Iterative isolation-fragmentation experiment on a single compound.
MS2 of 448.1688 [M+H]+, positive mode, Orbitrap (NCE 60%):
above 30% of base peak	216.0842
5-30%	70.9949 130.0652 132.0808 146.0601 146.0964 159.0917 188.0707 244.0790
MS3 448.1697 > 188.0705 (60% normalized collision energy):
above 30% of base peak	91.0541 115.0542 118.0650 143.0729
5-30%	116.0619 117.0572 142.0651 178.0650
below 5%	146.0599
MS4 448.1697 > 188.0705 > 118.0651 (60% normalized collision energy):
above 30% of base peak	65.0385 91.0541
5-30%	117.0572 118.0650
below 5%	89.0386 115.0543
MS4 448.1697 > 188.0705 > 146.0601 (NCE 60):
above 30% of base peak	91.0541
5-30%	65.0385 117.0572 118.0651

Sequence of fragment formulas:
C25H26N3O3S+ -(C14H16N2OS)-> C11H10NO2+ -(C3H2O2)-> C8H8N+
C25H26N3O3S+ -(C14H16N2OS)-> C11H10NO2+ -(C2H2O)-> C9H8NO+
- Which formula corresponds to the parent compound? C25H25N3O3S
- Assign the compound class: Carboxylic acids and derivatives
- Canonical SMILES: c1(CC(=O)NC(Cc2c[nH]c3ccccc23)C(=O)O)csc(-c2ccc(C(C)C)cc2)n1
